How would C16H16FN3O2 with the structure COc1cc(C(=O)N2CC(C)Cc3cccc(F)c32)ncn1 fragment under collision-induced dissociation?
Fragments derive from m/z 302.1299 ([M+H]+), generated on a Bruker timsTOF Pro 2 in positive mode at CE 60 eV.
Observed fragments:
**intense (over 30%)** 164.088 [C10H11FN+]	149.064 [C9H8FN+]	148.056 [C9H7FN+]	136.056 [C8H7FN+]	82.030
**moderate (5 to 30%)** 150.072 [C9H9FN+]	135.048 [C8H6FN+]	109.045 [C7H6F+]
CCS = 164.6
